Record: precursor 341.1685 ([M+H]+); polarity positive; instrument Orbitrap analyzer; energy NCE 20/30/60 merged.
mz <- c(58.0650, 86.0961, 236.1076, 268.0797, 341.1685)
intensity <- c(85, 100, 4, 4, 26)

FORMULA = C20H24N2OS
CLASS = Benzothiazines / Phenothiazines
NAME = Propionylpromazine
SMILES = N1(CCCN(C)C)c2ccccc2Sc2ccc(C(=O)CC)cc21
